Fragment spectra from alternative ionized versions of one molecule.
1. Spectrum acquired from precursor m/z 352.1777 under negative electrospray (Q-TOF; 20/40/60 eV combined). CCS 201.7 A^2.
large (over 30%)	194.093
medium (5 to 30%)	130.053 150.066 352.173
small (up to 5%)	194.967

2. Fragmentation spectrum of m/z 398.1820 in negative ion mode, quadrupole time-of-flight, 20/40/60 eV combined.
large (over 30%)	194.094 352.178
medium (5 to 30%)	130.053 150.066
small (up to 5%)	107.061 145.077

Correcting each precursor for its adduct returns 353.1850 from 352.1777 as [M-H]-, 353.1838 from 398.1820 as [M+HCOO]-.
- Which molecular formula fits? C19H23N5O2
- Assign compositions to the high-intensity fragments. from the [M+HCOO]- precursor, 352.178 C19H22N5O2-; 194.094 C9H12N3O2-; 150.066 C7H8N3O-; 130.053 C8H6N2-; 107.061 C6H7N2-
- Output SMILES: CC1Cc2c(C(=O)NCCc3nc4ccccc4n3C)n[nH]c2C(C)O1
